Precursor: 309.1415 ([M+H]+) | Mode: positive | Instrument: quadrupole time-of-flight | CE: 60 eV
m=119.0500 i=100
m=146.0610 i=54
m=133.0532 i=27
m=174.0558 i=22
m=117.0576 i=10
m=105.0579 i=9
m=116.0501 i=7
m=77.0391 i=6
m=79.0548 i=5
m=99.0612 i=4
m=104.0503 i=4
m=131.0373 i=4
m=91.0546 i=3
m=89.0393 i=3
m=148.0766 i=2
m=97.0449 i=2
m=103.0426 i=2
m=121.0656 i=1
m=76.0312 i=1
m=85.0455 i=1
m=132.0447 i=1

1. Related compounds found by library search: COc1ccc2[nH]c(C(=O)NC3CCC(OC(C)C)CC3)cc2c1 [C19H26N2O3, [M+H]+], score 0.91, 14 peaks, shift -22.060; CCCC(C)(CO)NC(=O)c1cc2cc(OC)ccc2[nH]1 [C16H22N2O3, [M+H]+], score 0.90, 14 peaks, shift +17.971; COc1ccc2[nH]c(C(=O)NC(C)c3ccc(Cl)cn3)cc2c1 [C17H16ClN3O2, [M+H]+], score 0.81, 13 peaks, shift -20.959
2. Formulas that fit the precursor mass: C18H22ClFO (-0.3 ppm), C11H24N4O2S2 (+0.5 ppm), C7H20F3N6O2P (+1.6 ppm), C16H18F2N2O2 (+1.9 ppm), C19H17FN2O (+5.6 ppm); 33 CHNOPSFCl formulas within 10 ppm
3. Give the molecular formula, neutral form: C16H18F2N2O2
4. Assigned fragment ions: 174.0558 C10H8NO2+, 117.0576 C8H7N+, 116.0501 C5H7FNO+, 105.0579 C7H7N+, 77.0391 C6H5+
5. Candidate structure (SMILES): C1(F)(F)CCCC1CNC(=O)c1cc2cc(OC)ccc2[nH]1
